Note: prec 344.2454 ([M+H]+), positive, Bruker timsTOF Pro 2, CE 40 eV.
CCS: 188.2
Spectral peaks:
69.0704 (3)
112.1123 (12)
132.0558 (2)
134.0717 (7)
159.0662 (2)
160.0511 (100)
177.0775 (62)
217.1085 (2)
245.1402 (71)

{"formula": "C19H29N5O", "smiles": "Cn1cnc2cc(C(=O)NC(C)(C)CCN3CCCCCC3)cnc21", "name": "N-[4-(azepan-1-yl)-2-methylbutan-2-yl]-3-methyl-3H-imidazo[4,5-b]pyridine-6-carboxamide"}
